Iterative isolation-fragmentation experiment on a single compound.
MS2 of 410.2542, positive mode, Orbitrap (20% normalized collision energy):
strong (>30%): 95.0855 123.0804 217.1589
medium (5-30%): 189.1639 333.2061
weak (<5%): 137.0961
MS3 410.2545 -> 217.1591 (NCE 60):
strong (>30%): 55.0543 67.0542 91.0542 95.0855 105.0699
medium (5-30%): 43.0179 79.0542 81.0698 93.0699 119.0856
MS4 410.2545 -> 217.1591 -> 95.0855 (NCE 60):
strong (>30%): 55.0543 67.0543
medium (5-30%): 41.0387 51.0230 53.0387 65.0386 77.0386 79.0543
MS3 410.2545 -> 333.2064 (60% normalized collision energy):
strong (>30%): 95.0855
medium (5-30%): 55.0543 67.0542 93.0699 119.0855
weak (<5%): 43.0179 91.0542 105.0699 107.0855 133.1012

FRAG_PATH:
C22H36NO6+ -(C7H15NO5)-> C15H21O+ -(C8H10O)-> C7H11+
C22H36NO6+ -(C2H7NO2)-> C20H29O4+
adduct: [M+NH4]+
formula: C22H32O6
class: Prenol lipids / Sesquiterpenoids
smiles: CC(=O)OC1(C)C(OC(=O)C2(C)OC2C)CCC2(C)CC(=O)C(=C(C)C)CC21
main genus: Pluchea
